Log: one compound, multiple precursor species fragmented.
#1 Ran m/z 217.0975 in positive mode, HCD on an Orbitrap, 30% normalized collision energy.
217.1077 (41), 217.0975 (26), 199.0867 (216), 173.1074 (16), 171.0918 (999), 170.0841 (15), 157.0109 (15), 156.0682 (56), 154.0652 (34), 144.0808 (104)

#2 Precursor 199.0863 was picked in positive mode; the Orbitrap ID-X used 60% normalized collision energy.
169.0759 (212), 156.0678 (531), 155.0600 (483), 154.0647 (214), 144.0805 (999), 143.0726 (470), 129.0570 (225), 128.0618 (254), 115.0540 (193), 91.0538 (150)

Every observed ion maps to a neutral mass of 216.0902 from 217.0975 as [M+H]+; 216.0896 from 199.0863 as [M+H-H2O]+.
Which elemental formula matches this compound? C12H12N2O2
Assign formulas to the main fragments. from the [M+H-H2O]+ precursor, 156.0678 C10H8N2+, 155.0600 C10H7N2+, 144.0805 C10H10N+, 143.0726 C10H9N+, 129.0570 C9H7N+
Deduced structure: Cn1nc(C2CC2C(=O)O)c2ccccc21
